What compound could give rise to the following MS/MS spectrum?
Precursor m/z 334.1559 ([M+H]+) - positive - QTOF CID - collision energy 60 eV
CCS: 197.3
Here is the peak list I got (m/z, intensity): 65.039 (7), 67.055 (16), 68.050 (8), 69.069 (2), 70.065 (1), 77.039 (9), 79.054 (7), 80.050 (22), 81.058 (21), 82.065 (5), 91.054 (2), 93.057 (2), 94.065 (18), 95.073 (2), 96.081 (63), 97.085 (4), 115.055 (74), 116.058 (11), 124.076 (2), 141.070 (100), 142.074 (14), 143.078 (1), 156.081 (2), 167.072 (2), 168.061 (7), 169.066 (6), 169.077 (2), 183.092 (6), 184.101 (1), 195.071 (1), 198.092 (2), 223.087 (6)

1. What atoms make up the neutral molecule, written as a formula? C20H19N3O2
2. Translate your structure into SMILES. c1ccc(Oc2cccc(-c3noc(C45CCN(CC4)C5)n3)c2)cc1
3. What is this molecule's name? 4-[3-(3-phenoxyphenyl)-1,2,4-oxadiazol-5-yl]-1-azabicyclo[2.2.1]heptane
